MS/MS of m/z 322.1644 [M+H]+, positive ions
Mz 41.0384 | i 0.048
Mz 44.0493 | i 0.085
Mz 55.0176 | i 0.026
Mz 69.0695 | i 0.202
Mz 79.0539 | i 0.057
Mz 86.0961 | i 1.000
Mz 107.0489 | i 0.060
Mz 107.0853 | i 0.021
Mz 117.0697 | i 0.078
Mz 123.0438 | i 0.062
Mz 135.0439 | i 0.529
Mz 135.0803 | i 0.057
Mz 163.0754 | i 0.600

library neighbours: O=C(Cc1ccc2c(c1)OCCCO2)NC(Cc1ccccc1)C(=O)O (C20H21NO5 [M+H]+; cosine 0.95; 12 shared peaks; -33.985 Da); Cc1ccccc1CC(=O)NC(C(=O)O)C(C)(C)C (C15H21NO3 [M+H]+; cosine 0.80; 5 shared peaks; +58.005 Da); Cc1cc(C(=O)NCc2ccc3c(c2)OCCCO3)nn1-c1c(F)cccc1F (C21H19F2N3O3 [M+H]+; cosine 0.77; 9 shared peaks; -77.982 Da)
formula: C17H23NO5
class: Carboxylic acids and derivatives
groups: carboxylic acid; amide; benzene ring
smiles: CCC(C)C(NC(=O)Cc1ccc2c(c1)OCCCO2)C(=O)O
instrument: Orbitrap ID-X
collision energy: NCE 60
